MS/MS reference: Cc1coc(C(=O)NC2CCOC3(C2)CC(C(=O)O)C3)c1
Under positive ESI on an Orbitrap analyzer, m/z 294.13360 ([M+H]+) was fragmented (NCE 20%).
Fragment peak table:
large: 93.06978,126.05485,164.07062. medium: 109.02846,151.07535,162.03320,276.12332,294.13266.
